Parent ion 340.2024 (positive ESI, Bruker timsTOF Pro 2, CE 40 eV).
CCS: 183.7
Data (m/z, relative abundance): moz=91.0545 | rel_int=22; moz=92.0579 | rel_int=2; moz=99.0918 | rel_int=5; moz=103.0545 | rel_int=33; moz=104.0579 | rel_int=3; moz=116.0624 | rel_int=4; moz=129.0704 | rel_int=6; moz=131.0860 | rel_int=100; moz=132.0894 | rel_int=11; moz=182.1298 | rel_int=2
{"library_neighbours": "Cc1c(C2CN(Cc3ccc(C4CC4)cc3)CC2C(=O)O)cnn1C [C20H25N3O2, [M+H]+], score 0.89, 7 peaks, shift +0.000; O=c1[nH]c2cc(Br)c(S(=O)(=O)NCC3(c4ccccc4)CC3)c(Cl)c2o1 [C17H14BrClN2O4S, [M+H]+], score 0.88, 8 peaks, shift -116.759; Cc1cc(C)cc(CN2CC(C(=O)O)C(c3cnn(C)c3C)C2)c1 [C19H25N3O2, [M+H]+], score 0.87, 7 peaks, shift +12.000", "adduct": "[M+H]+", "formula": "C20H25N3O2", "fragments": "131.0860 C10H11+, 129.0704 C10H9+, 103.0545 C8H7+, 99.0918 C5H11N2+, 91.0545 C7H7+", "rdbe": "10", "groups": "amide, tertiary amine, benzene ring, piperazine", "smiles": "c1c(CN2CCN(C(=O)C3(c4ccccc4)CCC3)CC2)noc1C", "name": "1-[(5-methyl-1,2-oxazol-3-yl)methyl]-4-(1-phenylcyclobutanecarbonyl)piperazine"}
